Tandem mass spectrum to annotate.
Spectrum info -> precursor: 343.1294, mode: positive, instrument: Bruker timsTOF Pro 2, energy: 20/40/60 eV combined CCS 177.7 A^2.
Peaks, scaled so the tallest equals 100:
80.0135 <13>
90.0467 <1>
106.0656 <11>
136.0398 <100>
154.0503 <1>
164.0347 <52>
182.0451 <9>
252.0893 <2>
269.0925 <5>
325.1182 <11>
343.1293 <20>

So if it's [M+H]+, the molecule itself is 343.1294 - 1.0073 = 342.1221 Da.
Neutral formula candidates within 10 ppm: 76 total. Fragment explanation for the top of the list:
C11H18N8O3S -0.4 ppm, 100%
C18H18N2O5 +1.6 ppm, 100%
C16H20F2N2O2S +2.2 ppm, 99%
C13H19ClN6O3 +4.1 ppm, 99%
C12H19N6O4P +4.6 ppm, 100%
Equal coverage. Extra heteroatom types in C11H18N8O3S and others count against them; C18H18N2O5 stands (+1.6 ppm, RDBE 11).
Annotated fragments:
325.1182 C18H17N2O4+, loss of water (H2O)
269.0925 C15H13N2O3+, loss of C3H6O2
164.0347 C8H6NO3+, loss of C10H13NO2
136.0398 C7H6NO2+, loss of C11H13NO3
106.0656 C7H8N+, loss of C11H11NO5
80.0135 C4H2NO+, loss of C14H17NO4
Compound: 3-(4-{2H,3H-[1,4]dioxino[2,3-b]pyridine-6-amido}phenyl)-2-methylpropanoic acid. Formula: C18H18N2O5. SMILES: CC(Cc1ccc(NC(=O)c2ccc3c(n2)OCCO3)cc1)C(=O)O.
